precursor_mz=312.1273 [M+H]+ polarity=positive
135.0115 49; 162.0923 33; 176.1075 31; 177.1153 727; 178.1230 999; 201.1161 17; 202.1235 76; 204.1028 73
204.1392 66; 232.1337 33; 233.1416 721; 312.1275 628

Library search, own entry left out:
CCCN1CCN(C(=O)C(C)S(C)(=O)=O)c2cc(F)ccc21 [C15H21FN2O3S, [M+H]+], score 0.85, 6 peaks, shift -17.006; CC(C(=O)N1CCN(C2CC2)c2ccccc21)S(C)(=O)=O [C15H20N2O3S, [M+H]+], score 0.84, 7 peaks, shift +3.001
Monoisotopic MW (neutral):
311.1191
Which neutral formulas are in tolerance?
C16H17N5S (-1.4 ppm), C15H21NO4S (+2.9 ppm), C11H21NO9 (-5.2 ppm); 34 CHNOPSFCl formulas within 10 ppm
What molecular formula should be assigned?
C15H21NO4S
Structure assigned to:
2-methanesulfonyl-1-(8-methoxy-5-methyl-1,2,3,4-tetrahydroquinolin-1-yl)propan-1-one
Structural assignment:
COc1ccc(C)c2c1N(C(=O)C(C)S(C)(=O)=O)CCC2
Instrument:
Bruker timsTOF Pro 2
Which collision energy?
20 eV
Collision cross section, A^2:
163.5
